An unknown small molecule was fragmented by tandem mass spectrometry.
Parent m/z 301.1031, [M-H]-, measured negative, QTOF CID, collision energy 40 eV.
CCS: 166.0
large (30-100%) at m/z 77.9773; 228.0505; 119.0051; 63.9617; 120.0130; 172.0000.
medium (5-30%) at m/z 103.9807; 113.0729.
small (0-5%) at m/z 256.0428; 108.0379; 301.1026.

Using [M-H]-, the arithmetic 301.1031 + 1.0073 gives 302.1104 Da for M.
Accurate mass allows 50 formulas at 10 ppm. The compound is C13H19FN2O3S (+1.1 ppm, 5 rings plus double bonds).
Working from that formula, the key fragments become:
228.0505 C10H11FNO2S-, loss of C3H7NO
120.0130 C3H6NO2S-, loss of C10H12FNO
119.0051 C3H5NO2S-, loss of C10H13FNO
77.9773 CH2O2S-, loss of C12H16FN2O
63.9617 O2S-, loss of C13H18FN2O
Explained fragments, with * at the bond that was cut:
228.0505 *C(C)(C)NS(=O)(=O)Cc1ccc(F)cc1
120.0130 *C(C)(C)NS(*)(=O)=O
119.0051 *C(C)(C)NS(*)(=O)=O
77.9773 *CS(*)(=O)=O
The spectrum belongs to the C13H19FN2O3S compound CN(C)C(=O)C(C)(C)NS(=O)(=O)Cc1ccc(F)cc1.
